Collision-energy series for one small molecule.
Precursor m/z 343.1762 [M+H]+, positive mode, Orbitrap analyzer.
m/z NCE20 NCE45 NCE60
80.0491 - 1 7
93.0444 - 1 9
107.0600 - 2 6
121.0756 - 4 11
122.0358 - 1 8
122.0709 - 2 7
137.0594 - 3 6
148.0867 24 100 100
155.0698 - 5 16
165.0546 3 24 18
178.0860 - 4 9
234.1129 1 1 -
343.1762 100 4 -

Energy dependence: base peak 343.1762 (C18H23N4O3+) at low CE -> 148.0867 (C8H10N3+) at high CE.
For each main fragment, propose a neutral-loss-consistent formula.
165.0546 C9H9O3+; 148.0867 C8H10N3+; 121.0756 C7H9N2+
Top-ranked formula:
C18H22N4O3
Top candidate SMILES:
c1cc(C)nnc1N1CC(N(C)C(=O)c2cc(OC)cc(OC)c2)C1
